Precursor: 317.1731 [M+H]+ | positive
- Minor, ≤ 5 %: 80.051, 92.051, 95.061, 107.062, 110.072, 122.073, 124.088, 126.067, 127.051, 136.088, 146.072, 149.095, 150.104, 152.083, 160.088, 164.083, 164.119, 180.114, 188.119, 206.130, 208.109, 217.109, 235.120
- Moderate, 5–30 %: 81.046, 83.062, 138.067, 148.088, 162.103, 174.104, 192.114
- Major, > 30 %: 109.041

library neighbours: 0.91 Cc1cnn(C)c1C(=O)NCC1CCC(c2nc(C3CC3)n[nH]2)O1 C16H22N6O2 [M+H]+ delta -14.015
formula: C15H20N6O2
fragments: 192.114 C10H14N3O+, 174.104 C10H12N3+, 162.103 C9H12N3+, 148.088 C8H10N3+, 138.067 C6H8N3O+, 109.041 C5H5N2O+, 83.062 C4H7N2+, 81.046 C4H5N2+
groups: amide, imidazole
name: N-{[(2R,5S)-5-(3-cyclopropyl-1H-1,2,4-triazol-5-yl)oxolan-2-yl]methyl}-1-methyl-1H-imidazole-5-carboxamide
smiles: n1(C)cncc1C(=O)NCC1CCC(c2nc(C3CC3)n[nH]2)O1
instrument: Bruker timsTOF Pro 2
collision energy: 40 eV
